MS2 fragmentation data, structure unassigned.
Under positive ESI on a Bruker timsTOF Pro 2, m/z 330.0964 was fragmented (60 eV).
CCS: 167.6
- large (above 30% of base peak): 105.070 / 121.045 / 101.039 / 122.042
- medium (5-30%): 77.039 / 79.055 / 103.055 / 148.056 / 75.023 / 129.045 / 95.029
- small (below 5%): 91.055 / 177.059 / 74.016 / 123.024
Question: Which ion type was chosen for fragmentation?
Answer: [M+H]+
Question: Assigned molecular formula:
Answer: C18H16FNO2S
Question: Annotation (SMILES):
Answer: Cc1cccc(CS(=O)Cc2coc(-c3ccc(F)cc3)n2)c1
